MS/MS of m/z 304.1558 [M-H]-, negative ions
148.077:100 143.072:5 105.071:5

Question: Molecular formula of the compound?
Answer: C17H23NO4
Question: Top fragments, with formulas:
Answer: 148.077 C9H10NO-; 143.072 C7H11O3-; 105.071 C8H9-
Question: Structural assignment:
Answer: Cc1ccc(C)c(C(=O)NCC(C(=O)O)C2CCOCC2)c1
Question: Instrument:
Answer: Bruker timsTOF Pro 2
Question: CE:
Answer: 40 eV
Question: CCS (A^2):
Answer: 179.8
